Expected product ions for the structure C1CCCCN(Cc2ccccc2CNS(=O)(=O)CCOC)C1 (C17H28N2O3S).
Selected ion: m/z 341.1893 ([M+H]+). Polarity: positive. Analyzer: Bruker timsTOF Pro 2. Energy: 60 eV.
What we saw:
120.0818, 130 "C8H10N+"
118.0658, 999 "C8H8N+"
117.0581, 318 "C8H7N+"
105.0709, 436 "C8H9+"
103.0551, 59 "C8H7+"
93.0711, 53 "C7H9+"
91.0552, 307 "C7H7+"
77.0398, 76 "C6H5+"
Collision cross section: 174.3
